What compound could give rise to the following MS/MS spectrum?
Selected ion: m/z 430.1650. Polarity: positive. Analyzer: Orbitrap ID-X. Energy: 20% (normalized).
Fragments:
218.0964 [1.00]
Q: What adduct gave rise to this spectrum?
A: [M+H]+
Q: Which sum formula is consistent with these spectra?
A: C26H23NO5
Q: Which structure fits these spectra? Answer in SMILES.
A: COc1cc(C(=O)OC(c2ccccc2)c2nccc3ccccc23)cc(OC)c1OC
